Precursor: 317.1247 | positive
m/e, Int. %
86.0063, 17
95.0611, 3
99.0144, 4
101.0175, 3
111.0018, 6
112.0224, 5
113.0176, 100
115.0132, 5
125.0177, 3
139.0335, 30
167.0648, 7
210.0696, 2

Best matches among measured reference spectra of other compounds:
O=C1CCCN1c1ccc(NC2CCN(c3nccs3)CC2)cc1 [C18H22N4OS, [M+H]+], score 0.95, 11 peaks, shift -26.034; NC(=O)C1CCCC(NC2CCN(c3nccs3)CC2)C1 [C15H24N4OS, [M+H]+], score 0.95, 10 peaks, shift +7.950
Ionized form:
[M+H]+
Give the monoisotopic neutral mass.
316.1169
Candidate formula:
C13H18F2N4OS
Moieties:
urea; piperidine; thiazole
Deduced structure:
O=C(NC1CCN(c2nccs2)CC1)NC1CC(F)(F)C1
MS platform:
Bruker timsTOF Pro 2
Which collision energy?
60 eV
CCS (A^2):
172.0
